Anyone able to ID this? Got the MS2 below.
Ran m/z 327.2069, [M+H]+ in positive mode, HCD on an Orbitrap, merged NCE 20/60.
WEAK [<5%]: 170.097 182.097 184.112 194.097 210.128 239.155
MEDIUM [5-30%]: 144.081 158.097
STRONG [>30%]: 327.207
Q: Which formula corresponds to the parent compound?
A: C20H26N2O2
Q: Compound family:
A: Ajmaline-sarpagine alkaloids
Q: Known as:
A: Aritmina
Q: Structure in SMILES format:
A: CCC1C2CC3C4N(C)c5ccccc5C45CC(C2C5O)N3C1O
